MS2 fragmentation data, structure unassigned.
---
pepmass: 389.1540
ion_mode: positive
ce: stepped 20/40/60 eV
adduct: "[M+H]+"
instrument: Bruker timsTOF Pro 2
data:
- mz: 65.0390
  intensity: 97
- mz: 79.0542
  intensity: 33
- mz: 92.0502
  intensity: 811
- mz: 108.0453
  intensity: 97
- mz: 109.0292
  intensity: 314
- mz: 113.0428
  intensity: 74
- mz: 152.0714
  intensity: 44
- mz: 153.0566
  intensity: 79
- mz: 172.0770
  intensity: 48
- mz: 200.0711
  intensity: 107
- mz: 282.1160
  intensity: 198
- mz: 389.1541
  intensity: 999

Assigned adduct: [M+H]+. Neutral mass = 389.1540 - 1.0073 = 388.1467 Da.
Formula: C20H24N2O4S, +2.7 ppm, RDBE 10 (one of 121 candidates at 10 ppm).
Consistent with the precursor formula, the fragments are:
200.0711 C12H10NO2+, loss of C8H15NO2S
109.0292 C6H5O2+, loss of C14H20N2O2S
108.0453 C6H6NO+, loss of C14H19NO3S
92.0502 C6H6N+, loss of C14H19NO4S
65.0390 C5H5+, loss of C15H20N2O4S
Possible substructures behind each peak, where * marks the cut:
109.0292 *C(=O)c1cocc1C
This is 4-(4-methylfuran-3-carbonyl)-9-(phenylimino)-1-oxa-9lambda6-thia-4-azaspiro[5.5]undecan-9-one (C20H24N2O4S): c1occ(C)c1C(=O)N1CCOC2(CCS(=O)(=Nc3ccccc3)CC2)C1
